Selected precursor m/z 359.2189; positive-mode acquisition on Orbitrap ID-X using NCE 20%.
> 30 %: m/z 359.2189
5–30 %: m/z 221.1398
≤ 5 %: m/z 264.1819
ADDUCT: [M+H]+
NEUTRAL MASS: 358.2117
FORMULA: C18H26N6O2
FRAGMENTS: 264.1819 C13H22N5O+; 221.1398 C11H17N4O+
GROUPS: tertiary amine, piperazine, morpholine, pyrimidine
SMILES: Cc1nc(N2CCOCC2)cc(N2CCN(Cc3cnoc3C)CC2)n1
